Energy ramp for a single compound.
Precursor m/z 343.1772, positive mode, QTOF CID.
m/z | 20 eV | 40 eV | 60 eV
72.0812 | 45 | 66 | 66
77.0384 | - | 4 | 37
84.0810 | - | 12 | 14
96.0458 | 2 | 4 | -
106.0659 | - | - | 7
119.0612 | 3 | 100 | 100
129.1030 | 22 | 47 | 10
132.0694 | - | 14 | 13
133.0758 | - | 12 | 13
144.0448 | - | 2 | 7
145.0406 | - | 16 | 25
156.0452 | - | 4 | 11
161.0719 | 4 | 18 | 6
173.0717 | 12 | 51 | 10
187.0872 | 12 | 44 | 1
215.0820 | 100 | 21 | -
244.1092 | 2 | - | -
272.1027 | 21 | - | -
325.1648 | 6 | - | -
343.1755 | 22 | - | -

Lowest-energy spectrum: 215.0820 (C12H11N2O2+) on top. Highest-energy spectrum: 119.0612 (C7H7N2+) on top.
adduct	[M+H]+
formula	C18H22N4O3
smiles	O=C(CCCc1nc(-c2ccccc2)no1)NCC(=O)N1CCCC1
